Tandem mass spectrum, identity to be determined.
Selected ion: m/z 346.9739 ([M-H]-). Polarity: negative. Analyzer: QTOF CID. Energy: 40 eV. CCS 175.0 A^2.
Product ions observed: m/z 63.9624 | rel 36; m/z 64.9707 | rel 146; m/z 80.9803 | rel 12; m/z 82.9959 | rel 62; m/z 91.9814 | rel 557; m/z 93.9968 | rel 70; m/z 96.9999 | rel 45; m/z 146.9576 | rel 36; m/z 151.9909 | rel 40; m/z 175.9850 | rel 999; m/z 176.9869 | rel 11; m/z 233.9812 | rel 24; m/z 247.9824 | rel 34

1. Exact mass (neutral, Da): 347.9805
2. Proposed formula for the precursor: C12H9ClFN2O3S2-
3. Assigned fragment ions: 175.9850 C5H6NO2S2-; 151.9909 C7H3ClNO-; 146.9576 C4H3O2S2-; 93.9968 CH4NO2S-; 91.9814 CH2NO2S-; 82.9959 C4H3S-; 64.9707 HO2S-; 63.9624 O2S-
4. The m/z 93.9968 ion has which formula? CH4NO2S-
5. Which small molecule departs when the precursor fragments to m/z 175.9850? C7H3ClFNO
6. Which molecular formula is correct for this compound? C12H10ClFN2O3S2
7. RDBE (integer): 8
8. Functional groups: amide, sulfonamide, benzene ring, thiophene, aryl fluoride, aryl chloride
9. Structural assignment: CNS(=O)(=O)c1csc(C(=O)Nc2ccc(Cl)cc2F)c1
